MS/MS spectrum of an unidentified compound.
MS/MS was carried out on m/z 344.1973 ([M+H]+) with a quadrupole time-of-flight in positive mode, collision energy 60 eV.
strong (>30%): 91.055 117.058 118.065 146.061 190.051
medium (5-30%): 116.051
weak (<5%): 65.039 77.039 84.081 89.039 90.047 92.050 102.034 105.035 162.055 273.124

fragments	190.051 C10H8NO3+; 146.061 C9H8NO+; 118.065 C8H8N+; 117.058 C8H7N+; 116.051 C8H6N+; 92.050 C6H6N+; 91.055 C7H7+; 90.047 C7H6+
formula	C19H25N3O3
rdbe	9
smiles	C1CCN(C(=O)c2ccc(N3CCOC3=O)cc2)CC1N1CCCC1
